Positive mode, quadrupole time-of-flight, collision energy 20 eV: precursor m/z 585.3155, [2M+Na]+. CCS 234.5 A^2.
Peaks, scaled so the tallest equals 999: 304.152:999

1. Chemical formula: C15H23NO4
2. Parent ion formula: C30H46N2NaO8+
3. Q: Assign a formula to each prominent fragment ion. 304.152 C15H23NNaO4+
